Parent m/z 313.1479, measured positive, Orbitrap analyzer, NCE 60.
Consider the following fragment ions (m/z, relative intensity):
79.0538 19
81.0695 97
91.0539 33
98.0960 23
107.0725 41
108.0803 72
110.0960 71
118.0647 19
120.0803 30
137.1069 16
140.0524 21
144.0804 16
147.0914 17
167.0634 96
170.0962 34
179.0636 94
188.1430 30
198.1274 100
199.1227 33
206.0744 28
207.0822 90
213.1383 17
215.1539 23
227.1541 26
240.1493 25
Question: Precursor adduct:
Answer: [M+H]+
Question: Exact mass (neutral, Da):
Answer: 312.1409
Question: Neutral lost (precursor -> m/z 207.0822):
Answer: C7H8N
Question: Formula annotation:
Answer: C17H20N4S
Question: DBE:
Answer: 10
Question: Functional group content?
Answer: aniline nitrogen; nitrile; benzene ring
Question: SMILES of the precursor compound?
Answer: Cc1cccc(NC2=NC(=S)N(CC#N)C23CCCCC3)c1
